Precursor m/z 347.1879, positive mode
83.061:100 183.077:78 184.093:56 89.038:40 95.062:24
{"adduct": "[M+H-H2O]+", "candidate_formulas": "C15H30Cl2N6 (+0.8 ppm), C21H24N4O2 (+3.5 ppm), C21H32OS2 (+4.8 ppm), C10H26F2N6O6 (+8.2 ppm); 46 CHNOPSFCl formulas within 10 ppm", "formula": "C21H24N4O2", "fragments": "95.062 C5H7N2+; 89.038 C7H5+; 83.061 C4H7N2+", "groups": "secondary amine; benzene ring; pyridine; imidazole", "smiles": "Cc1cc(CNC2CCOC2c2nccn2C)ccc1Oc1cccnc1", "instrument": "Bruker timsTOF Pro 2", "collision_energy": "60 eV", "ccs": "199.9"}
